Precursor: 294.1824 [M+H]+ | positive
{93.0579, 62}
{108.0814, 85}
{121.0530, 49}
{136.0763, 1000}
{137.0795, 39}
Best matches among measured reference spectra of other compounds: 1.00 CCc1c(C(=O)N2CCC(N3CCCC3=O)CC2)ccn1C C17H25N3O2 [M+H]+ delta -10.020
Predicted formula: C15H23N3O3
Structure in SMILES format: CCc1c(C(=O)N2CCCC(O)(CC(N)=O)C2)ccn1C
Instrument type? Bruker timsTOF Pro 2
Which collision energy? 40 eV
Collision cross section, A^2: 166.9
